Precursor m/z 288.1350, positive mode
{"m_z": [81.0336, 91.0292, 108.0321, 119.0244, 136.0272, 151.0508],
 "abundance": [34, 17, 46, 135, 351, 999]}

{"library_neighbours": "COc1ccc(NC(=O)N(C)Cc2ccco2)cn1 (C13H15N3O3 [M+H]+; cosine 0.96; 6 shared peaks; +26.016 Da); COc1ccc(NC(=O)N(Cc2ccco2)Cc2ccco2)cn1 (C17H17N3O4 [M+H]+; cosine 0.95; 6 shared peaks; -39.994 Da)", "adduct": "[M+H]+", "candidate_formulas": "C15H17N3O3 (+2.5 ppm), C14H22ClNO3 (-3.8 ppm), C9H19F2N3O5 (-5.4 ppm), C11H23ClFNO4 (-7.8 ppm), C15H20ClF2N (+8.7 ppm); 27 CHNOPSFCl formulas within 10 ppm", "formula": "C15H17N3O3", "precursor_ion": "C15H18N3O3+", "groups": "methoxy; urea; pyridine; furan", "smiles": "COc1ccc(NC(=O)N(Cc2ccco2)C2CC2)cn1", "instrument": "Bruker timsTOF Pro 2", "collision_energy": "40 eV", "ccs": "168.7"}
